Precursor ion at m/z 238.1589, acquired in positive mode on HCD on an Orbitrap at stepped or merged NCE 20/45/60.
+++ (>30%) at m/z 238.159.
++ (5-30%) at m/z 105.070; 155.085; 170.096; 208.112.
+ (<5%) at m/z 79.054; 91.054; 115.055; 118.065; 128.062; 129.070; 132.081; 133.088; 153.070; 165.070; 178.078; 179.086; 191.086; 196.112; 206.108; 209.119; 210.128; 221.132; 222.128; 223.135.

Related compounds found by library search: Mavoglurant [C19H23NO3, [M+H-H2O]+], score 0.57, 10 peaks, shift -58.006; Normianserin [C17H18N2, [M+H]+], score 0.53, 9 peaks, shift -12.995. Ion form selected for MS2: [M+H-H2O]+. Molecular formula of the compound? C17H21NO. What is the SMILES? Cc1cccc(C#CC2(O)CCCC3NCCC32)c1. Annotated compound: UNII-3I7Q54OZV9.
